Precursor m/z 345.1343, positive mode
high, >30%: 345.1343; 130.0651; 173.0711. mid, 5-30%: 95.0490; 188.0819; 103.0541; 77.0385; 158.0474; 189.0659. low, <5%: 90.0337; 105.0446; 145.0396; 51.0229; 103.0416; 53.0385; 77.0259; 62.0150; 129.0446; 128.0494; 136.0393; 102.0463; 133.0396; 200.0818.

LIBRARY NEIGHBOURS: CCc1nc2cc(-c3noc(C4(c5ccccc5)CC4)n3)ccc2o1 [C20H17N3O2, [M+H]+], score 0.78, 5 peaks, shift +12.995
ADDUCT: [M+H]+
CANDIDATE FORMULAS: C20H16N4O2 (-0.9 ppm), C14H22Cl2N6 (-3.7 ppm), C15H24F4S2 (+4.3 ppm), C16H25Cl2F3 (-4.4 ppm); 39 CHNOPSFCl formulas within 5 ppm
FORMULA: C20H16N4O2
PRECURSOR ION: C20H17N4O2+
FRAGMENTS: 188.0819 C10H10N3O+, 130.0651 C9H8N+, 77.0385 C6H5+
GROUPS: benzene ring; indole
SMILES: o1nc(-c2ccc3oc(CC)nc3c2)nc1Cc1c[nH]c2ccccc12
NAME: 2-ETHYL-5-{5-[(1H-INDOL-3-YL)METHYL]-1,2,4-OXADIAZOL-3-YL}-1,3-BENZOXAZOLE
INSTRUMENT: Orbitrap ID-X, MSn scans merged into one pseudo-MS2
COLLISION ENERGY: stepped or merged NCE 20/40/45/60
